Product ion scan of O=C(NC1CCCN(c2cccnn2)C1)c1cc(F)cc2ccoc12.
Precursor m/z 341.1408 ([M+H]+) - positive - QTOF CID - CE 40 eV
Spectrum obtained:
strong (>30%): 162.1036 163.0202
medium (5-30%): 108.0565 134.0721 135.0249 246.0932
weak (<5%): 120.0569 341.1410
CCS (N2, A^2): 176.5
